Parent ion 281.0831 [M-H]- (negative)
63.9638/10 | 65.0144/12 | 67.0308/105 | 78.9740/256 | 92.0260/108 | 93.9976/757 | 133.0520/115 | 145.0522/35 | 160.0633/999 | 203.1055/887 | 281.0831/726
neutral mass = 282.0899
formula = C10H14N6O2S
groups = sulfonamide, pyrazole
smiles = CS(=O)(=O)NCCNc1cncc(-n2cccn2)n1
instrument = Bruker timsTOF Pro 2
collision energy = 20/40/60 eV combined
ccs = 165.0
